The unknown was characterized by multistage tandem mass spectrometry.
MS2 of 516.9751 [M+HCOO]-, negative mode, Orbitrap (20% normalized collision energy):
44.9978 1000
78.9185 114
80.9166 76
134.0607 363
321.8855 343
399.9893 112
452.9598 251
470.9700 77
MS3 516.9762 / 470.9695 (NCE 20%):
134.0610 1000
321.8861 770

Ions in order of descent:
C22H19Br2N2O3-, minus CH2O2 gives C21H17Br2N2O-
So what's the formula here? C21H18Br2N2O. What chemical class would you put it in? Benzene and substituted derivatives / Biphenyls and derivatives. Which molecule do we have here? P7C3. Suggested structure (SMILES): c12cc(Br)ccc1n(CC(O)CNc1ccccc1)c1ccc(Br)cc21.
